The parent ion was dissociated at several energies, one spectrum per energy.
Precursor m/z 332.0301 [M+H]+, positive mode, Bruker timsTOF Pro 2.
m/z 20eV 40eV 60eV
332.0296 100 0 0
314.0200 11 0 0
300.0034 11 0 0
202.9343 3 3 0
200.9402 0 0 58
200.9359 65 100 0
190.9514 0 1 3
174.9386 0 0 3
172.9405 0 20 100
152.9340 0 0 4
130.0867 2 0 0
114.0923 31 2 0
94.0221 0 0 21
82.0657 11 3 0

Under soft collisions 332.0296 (C13H16BrFNO3+) leads; under hard collisions 172.9405 (C6H3BrF+) leads.
{"fragments": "314.0200 C13H14BrFNO2+, 300.0034 C12H12BrFNO2+, 200.9359 C7H3BrFO+, 172.9405 C6H3BrF+, 114.0923 C6H12NO+, 94.0221 C6H3F+, 82.0657 C5H8N+", "formula": "C13H15BrFNO3", "smiles": "COC1CC(CO)N(C(=O)c2ccc(F)c(Br)c2)C1"}
